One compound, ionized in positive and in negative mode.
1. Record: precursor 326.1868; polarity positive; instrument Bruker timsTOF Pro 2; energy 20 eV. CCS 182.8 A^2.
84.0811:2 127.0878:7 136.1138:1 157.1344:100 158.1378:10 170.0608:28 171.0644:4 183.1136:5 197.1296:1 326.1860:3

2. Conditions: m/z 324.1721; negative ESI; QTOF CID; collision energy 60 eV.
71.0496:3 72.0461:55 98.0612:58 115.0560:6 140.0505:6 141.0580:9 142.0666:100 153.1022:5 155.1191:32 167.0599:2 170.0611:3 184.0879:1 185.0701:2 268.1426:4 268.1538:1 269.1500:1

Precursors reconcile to 325.1795 from 326.1868 as [M+H]+; 325.1794 from 324.1721 as [M-H]-.
Question: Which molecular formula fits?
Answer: C19H23N3O2
Question: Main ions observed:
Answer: from the [M-H]- precursor, 155.1191 C8H15N2O-, 142.0666 C10H8N-, 141.0580 C10H7N-, 98.0612 C5H8NO-, 72.0461 C3H6NO-
Question: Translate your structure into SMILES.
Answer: CCC(=O)NC1CCN(C(=O)c2ccc(-c3ccccc3)[nH]2)CC1
